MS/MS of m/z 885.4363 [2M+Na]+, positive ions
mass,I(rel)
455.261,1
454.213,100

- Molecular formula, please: C23H33N3O3S
- Which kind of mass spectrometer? Bruker timsTOF Pro 2
- Which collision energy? 60 eV
- Collision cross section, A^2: 296.4
